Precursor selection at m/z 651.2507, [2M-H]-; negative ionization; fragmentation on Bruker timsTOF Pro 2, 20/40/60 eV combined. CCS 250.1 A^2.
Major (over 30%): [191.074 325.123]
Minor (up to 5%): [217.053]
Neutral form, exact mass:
326.1291
Which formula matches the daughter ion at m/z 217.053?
C10H6FN4O-
MolecularFormula:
C16H15FN6O
Unsaturation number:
12
Present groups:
urea, benzene ring, pyridine, aryl fluoride
Record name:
3-{[3-(4-fluorophenyl)-1H-1,2,4-triazol-5-yl]methyl}-1-[(pyridin-4-yl)methyl]urea
Structure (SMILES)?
c1cc(-c2n[nH]c(CNC(=O)NCc3ccncc3)n2)ccc1F
